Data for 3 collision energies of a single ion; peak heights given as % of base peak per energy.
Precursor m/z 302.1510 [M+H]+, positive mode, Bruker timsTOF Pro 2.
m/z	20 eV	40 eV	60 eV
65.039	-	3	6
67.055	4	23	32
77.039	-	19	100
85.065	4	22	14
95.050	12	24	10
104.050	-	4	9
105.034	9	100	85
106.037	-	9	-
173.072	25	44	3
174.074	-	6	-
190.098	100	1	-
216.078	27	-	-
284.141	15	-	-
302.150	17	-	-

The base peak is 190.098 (C10H12N3O+) when the collision energy is low and 77.039 (C6H5+) when it is high.
Q: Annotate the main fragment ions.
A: 284.141 C16H18N3O2+, 216.078 C11H10N3O2+, 190.098 C10H12N3O+, 173.072 C10H9N2O+, 95.050 C6H7O+, 85.065 C5H9O+, 77.039 C6H5+, 67.055 C5H7+
Q: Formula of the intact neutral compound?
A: C16H19N3O3
Q: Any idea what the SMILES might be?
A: CC(NC(=O)C1(O)CCCC1)c1noc(-c2ccccc2)n1
